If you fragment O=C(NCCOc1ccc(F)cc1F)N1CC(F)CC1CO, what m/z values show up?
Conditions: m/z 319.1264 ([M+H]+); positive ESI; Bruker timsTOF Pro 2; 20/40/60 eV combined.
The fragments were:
Intense [above 30% of base peak]	102.0717 [C5H9FN+], 120.0825 [C5H11FNO+], 319.1274 [C14H18F3N2O3+]
Moderate [5-30%]	82.0657 [C5H8N+], 146.0615 [C6H9FNO2+], 174.0729 [C8H10F2NO+]
Faint [below 5%]	80.0498 [C5H6N+], 100.0761 [C5H10NO+]
